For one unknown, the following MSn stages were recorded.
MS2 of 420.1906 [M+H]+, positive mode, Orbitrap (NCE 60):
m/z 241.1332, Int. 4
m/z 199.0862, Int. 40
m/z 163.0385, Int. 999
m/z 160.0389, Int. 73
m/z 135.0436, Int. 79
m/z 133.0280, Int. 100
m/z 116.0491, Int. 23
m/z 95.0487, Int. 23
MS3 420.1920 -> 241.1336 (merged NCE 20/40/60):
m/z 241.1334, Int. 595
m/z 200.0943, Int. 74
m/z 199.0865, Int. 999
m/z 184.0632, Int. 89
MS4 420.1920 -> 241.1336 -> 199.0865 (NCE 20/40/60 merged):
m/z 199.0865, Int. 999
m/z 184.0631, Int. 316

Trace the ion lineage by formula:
C24H26N3O4+ -(C9H9NO3)-> C15H17N2O+ -(C3H6)-> C12H11N2O+
- Candidate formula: C24H25N3O4
- Annotation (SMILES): COC(=O)c1ccccc1C(=O)N1CCCC(Cc2nc(-c3ccccc3C)no2)C1
